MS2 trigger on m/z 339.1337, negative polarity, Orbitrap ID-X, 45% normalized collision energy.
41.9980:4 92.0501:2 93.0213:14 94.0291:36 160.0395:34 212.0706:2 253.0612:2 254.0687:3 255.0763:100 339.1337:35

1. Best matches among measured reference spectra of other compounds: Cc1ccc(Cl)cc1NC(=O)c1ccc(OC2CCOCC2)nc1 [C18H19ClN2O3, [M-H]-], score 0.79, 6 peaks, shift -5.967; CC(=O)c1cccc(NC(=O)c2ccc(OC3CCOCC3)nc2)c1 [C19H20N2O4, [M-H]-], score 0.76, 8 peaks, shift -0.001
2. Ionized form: [M-H]-
3. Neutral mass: 340.1423
4. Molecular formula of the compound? C19H20N2O4
5. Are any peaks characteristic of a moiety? 41.9980 = cyanate
6. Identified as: N-(4-acetylphenyl)-2-(oxan-4-yloxy)pyridine-4-carboxamide
7. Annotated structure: CC(=O)c1ccc(NC(=O)c2ccnc(OC3CCOCC3)c2)cc1
